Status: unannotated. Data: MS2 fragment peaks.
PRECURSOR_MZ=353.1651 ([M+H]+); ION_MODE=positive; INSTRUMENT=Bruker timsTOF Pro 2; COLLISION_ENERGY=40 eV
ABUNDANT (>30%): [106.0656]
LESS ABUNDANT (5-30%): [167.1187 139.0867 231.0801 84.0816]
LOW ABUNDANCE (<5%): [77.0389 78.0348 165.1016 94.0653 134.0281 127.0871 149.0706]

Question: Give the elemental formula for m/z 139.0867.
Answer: C7H11N2O+
Question: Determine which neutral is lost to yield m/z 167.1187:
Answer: C7H10N2O2S
Question: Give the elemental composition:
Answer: C16H24N4O3S
Question: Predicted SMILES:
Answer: O=C(NCCc1ccncc1)N1CCCC(N2CCCS2(=O)=O)C1
